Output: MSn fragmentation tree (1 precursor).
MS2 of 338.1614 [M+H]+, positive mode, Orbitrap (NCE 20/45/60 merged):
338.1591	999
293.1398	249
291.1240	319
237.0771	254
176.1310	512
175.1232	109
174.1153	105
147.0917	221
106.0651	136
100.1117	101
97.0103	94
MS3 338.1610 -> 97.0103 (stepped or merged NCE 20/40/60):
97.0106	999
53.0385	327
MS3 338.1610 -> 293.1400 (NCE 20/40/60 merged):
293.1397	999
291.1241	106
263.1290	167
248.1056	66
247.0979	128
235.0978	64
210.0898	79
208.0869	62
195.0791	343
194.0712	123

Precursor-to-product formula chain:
C18H20N5O2+ -(CH3NO)-> C17H17N4O+
Candidate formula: C18H19N5O2
Structure, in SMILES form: NC1(C(=O)Nc2ccc3nc(-c4ccccn4)[nH]c3c2)CCOCC1
